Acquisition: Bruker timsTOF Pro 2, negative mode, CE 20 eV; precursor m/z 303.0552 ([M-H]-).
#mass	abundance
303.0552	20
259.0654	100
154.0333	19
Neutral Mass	304.0630
Formula	C13H12N4O3S
Fragments	259.0654 C12H11N4OS-
Smiles	c1sc(-c2ncccn2)nc1C(=O)N1CCCC1C(=O)O
